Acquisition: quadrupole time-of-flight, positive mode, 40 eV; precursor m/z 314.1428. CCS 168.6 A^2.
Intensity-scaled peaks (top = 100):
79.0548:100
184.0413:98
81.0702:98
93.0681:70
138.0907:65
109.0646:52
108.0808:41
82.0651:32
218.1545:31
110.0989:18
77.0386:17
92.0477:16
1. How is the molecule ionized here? [M+H-CH3OH]+
2. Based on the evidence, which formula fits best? C16H27NO5S
3. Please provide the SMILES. COC(=O)C1CC12CCN(S(=O)(=O)CC(OC)C1CCC1)CC2
4. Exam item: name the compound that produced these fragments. methyl 6-(2-cyclobutyl-2-methoxyethanesulfonyl)-6-azaspiro[2.5]octane-1-carboxylate
